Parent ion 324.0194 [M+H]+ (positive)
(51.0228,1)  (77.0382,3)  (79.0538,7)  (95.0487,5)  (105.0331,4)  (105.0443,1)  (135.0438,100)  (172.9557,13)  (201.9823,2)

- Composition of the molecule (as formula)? C15H11Cl2NO3
- Annotate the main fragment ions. 172.9557 C7H3Cl2O+; 135.0438 C8H7O2+; 105.0331 C7H5O+; 95.0487 C6H7O+; 79.0538 C6H7+
- Class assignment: Benzene and substituted derivatives / Benzoic acids and derivatives
- Can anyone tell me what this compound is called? Alda-1
- Structure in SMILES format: O=C(NCc1ccc2c(c1)OCO2)c1c(Cl)cccc1Cl
- Instrument: Orbitrap ID-X
- Energy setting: merged NCE 15/20/60
